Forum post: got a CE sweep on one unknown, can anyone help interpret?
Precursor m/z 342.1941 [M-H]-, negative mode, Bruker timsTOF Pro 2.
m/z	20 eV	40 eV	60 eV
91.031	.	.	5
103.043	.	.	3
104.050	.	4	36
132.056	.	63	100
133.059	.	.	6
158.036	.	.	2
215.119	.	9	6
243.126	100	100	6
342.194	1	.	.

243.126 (C13H15N4O-) is most intense at low collision energy but is overtaken by 132.056 (C7H6N3-) at high collision energy.
1. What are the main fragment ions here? 243.126 C13H15N4O-; 132.056 C7H6N3-; 104.050 C7H6N-
2. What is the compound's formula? C18H25N5O2
3. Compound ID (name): N3-(2H-indazol-6-yl)-N1-(2-methylpropyl)piperidine-1,3-dicarboxamide
4. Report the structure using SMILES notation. CC(C)CNC(=O)N1CCCC(C(=O)Nc2ccc3c[nH]nc3c2)C1
